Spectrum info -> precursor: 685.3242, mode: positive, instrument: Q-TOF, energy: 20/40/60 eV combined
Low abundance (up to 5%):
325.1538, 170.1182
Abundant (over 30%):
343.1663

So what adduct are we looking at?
[2M+H]+
Formula:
C19H22N2O4
Which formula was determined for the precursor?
C38H45N4O8+
Label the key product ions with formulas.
343.1663 C19H23N2O4+
Which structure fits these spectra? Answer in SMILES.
O=C(O)CCC1CCCN(C(=O)Cn2ccc(=O)c3ccccc32)C1
